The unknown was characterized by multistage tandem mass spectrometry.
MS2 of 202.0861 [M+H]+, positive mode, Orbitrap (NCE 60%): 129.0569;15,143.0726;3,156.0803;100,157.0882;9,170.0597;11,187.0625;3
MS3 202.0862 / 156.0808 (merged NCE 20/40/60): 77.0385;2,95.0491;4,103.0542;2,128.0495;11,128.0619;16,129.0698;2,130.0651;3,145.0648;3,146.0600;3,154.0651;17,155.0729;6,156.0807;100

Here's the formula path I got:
C12H12NO2+, minus CH2O2 gives C11H10N+
FORMULA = C12H11NO2
NAME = 2-(quinolin-3-yl)propanoic acid
SMILES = CC(C(=O)O)c1cnc2ccccc2c1
